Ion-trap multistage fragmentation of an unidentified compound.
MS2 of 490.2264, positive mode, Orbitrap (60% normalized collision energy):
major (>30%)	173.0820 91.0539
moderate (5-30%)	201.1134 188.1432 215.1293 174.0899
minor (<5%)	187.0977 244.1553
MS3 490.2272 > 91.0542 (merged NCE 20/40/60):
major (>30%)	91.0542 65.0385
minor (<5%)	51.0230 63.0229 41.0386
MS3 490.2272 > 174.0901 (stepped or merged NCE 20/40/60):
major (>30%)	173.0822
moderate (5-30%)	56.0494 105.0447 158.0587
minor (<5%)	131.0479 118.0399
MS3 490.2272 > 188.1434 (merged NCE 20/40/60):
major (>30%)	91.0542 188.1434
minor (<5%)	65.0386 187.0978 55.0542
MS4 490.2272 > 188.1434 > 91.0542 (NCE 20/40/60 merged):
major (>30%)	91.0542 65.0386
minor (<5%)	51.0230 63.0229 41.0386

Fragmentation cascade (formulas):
C27H32N5O2S+ -(C20H25N5O2S)-> C7H7+
C27H32N5O2S+ -(C18H22NO2S)-> C9H10N4+
C27H32N5O2S+ -(C14H14N4O2S)-> C13H18N+ -(C6H11N)-> C7H7+
{"adduct": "[M+H]+", "formula": "C27H31N5O2S", "smiles": "c1ccccc1CN1CCC(C)C(N(C)c2ncnc3c2ccn3S(=O)(=O)c2ccc(C)cc2)C1"}
